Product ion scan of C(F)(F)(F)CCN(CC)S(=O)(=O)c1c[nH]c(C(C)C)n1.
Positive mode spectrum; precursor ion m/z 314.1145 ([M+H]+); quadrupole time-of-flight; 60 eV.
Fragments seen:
67.0295 [31] C3H3N2+
70.0654 [100] C4H8N+
82.0654 [40]
94.0525 [31] C5H6N2+
109.0767 [26]
110.0838 [26] C6H10N2+
126.0528 [42] C4H7F3N+
142.0844 [27] C5H11F3N+
CCS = 162.3
